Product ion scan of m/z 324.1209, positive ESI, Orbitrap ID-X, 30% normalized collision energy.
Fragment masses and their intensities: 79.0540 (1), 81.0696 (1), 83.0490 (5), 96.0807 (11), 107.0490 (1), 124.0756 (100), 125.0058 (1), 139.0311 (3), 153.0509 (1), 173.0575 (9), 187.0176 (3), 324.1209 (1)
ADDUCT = [M+H-H2O]+
NEUTRAL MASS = 341.1239
PRECURSOR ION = C17H17F3NO2+
FRAGMENTS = 173.0575 C9H8F3+; 124.0756 C7H10NO+; 96.0807 C6H10N+; 83.0490 C5H7O+
FORMULA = C17H18F3NO3
RDBE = 8
GROUPS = amide; alcohol; benzene ring; furan; trifluoromethyl
SMILES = CC(O)(CNC(=O)CCc1ccc(C(F)(F)F)cc1)c1ccco1
